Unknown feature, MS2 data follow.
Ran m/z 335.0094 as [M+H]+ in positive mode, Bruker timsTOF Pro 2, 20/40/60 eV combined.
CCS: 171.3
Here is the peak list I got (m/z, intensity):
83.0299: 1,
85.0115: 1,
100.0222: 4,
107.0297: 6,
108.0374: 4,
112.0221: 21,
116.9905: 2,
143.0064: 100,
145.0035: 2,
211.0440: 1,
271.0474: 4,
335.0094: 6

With [M+H]+ as the ion type, we get M = 335.0094 - 1.0073 = 334.0021.
Candidate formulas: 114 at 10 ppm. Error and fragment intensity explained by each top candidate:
C9H7FN4O7S +0.5 ppm, 100%
C15H5F3N2O2S -0.8 ppm, 100%
C12H12ClFN2O2S2 +2.5 ppm, 100%
The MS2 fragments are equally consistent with C12H12ClFN2O2S2 and with C9H7FN4O7S; C12H12ClFN2O2S2 is the formula (+2.5 ppm, RDBE 7).
Diagnostic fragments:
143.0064 C7H5ClF+, loss of C5H8N2O2S2
108.0374 C7H5F+, loss of C5H8ClN2O2S2
107.0297 C7H4F+, loss of C5H9ClN2O2S2
Interpreted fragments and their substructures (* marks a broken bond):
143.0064 *Cc1cc(Cl)ccc1F
108.0374 *Cc1cc(*)ccc1F
107.0297 *Cc1cc(*)ccc1F
Record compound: 1-(5-chloro-2-fluorophenyl)-N-[(5-methyl-1,3-thiazol-2-yl)methyl]methanesulfonamide [C12H12ClFN2O2S2] Cc1cnc(CNS(=O)(=O)Cc2cc(Cl)ccc2F)s1
Other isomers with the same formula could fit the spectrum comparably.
